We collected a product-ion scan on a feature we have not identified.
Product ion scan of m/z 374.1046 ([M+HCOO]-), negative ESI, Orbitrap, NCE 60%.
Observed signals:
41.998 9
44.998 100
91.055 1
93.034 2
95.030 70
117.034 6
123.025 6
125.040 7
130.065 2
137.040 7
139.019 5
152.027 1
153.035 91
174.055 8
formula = C18H16FNO4
smiles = c1cc(C(=O)COC(=O)CNC(=O)Cc2ccccc2)ccc1F
